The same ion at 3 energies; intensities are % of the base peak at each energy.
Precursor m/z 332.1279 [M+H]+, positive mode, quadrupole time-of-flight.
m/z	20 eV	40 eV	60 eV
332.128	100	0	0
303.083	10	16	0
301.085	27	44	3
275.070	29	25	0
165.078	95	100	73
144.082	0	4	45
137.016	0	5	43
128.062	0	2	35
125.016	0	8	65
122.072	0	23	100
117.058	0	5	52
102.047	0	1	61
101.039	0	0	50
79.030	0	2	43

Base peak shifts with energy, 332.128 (C16H19ClN5O+) first, then 122.072 (C6H8N3+) at the top of the ramp.
Q: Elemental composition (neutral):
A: C16H18ClN5O
Q: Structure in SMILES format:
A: CN1CCN(c2ccc(C(N)=O)nn2)CC1c1ccccc1Cl
